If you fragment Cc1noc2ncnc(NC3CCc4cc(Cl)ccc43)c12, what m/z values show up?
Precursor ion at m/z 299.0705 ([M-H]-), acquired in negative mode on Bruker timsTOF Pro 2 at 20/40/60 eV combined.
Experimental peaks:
(106.0409,130) "C5H4N3-" / (122.0354,132) "C5H4N3O-" / (147.0310,63) "C6H3N4O-" / (148.0388,475) "C6H4N4O-" / (149.0466,526) "C6H5N4O-" / (272.0595,95) "C14H11ClN3O-" / (282.0436,41) "C15H9ClN3O-" / (299.0705,1000) "C15H12ClN4O-"
Ion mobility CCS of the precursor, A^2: 169.2
